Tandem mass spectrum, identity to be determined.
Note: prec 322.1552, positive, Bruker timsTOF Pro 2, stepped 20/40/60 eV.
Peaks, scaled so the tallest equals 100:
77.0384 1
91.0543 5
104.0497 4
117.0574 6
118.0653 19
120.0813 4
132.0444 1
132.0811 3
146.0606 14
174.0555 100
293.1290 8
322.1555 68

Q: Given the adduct [M+H]+, what is the neutral mass? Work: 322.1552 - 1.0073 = 321.1479 Da.
How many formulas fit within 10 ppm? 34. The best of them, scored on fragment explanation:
C10H21FN7O2P +0.3 ppm, 99%
C19H19N3O2 +0.6 ppm, 100%
C16H20FN3O3 -2.9 ppm, 95%
Rather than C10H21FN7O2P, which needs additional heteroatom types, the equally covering C19H19N3O2 is selected (+0.6 ppm, RDBE 12).
So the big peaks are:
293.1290 C18H17N2O2+, loss of CH3N
174.0555 C10H8NO2+, loss of C9H12N2
146.0606 C9H8NO+, loss of C10H12N2O
118.0653 C8H8N+, loss of C11H12N2O2
117.0574 C8H7N+, loss of C11H13N2O2
Interpreted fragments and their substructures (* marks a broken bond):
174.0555 *C(=O)c1ccc2c(c1)CCC(=O)N2
146.0606 *c1ccc2c(c1)CCC(=O)N2
Correct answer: O=C1CCc2cc(C(=O)Nc3ccc4c(c3)CNCC4)ccc2N1 with formula C19H19N3O2
